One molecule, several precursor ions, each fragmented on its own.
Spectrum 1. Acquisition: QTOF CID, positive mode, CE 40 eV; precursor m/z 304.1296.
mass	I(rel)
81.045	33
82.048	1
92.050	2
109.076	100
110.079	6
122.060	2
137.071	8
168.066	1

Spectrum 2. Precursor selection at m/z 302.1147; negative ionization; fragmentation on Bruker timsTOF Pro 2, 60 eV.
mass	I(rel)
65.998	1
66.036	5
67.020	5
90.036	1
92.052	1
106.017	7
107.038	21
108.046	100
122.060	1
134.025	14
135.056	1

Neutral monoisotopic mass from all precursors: 303.1223 from 304.1296 as [M+H]+; 303.1220 from 302.1147 as [M-H]-.
FORMULA: C15H17N3O4
FRAGMENTS: from the [M+H]+ precursor, 137.071 C7H9N2O+, 109.076 C6H9N2+, 81.045 C4H5N2+
SMILES: CCn1ccc(CC(=O)Nc2cccc(OCC(=O)O)c2)n1
